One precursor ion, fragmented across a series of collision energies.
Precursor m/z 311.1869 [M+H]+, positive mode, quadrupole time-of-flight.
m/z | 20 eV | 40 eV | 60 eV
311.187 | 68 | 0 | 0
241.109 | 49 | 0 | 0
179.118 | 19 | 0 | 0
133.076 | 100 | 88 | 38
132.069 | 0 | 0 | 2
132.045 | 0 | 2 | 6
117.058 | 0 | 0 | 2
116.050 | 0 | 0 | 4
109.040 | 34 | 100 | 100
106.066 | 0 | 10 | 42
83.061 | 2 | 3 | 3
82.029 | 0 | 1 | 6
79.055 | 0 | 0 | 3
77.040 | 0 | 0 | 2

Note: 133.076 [C8H9N2+] is the top peak at low CE, replaced by 109.040 [C5H5N2O+] once the energy is high.
Question: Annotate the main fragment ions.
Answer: 241.109 C13H13N4O+; 179.118 C10H15N2O+; 133.076 C8H9N2+; 109.040 C5H5N2O+; 106.066 C7H8N+
Question: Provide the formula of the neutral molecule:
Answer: C18H22N4O
Question: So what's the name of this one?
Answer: N-[2-(cyanomethyl)phenyl]-5-methyl-1-(pentan-3-yl)-1H-pyrazole-4-carboxamide
Question: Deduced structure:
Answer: CCC(CC)n1ncc(C(=O)Nc2ccccc2CC#N)c1C
